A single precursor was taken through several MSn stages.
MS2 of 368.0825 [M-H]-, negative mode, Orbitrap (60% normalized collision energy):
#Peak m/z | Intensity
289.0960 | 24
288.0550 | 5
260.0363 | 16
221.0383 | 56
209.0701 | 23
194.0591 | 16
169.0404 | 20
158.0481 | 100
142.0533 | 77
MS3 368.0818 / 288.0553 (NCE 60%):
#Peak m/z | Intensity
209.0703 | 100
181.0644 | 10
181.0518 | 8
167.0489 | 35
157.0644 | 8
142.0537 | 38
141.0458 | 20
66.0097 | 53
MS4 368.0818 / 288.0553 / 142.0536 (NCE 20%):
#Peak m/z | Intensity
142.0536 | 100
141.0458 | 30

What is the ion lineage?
C17H14N5O3S-, minus C5H4O gives C12H10N5O2S-
Formula	C17H15N5O3S
Smiles	CS(=O)(=O)c1ccc(-c2cnc(NCc3ccco3)n3cnnc23)cc1
